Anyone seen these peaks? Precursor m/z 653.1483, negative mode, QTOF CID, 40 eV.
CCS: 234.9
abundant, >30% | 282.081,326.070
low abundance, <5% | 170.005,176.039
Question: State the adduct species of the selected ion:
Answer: [2M-H]-
Question: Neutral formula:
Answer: C14H17NO6S
Question: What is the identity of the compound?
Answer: 4-[cyclopropyl(oxetan-3-yl)sulfamoyl]-3-methoxybenzoic acid
Question: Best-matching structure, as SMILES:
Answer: COc1cc(C(=O)O)ccc1S(=O)(=O)N(C1CC1)C1COC1
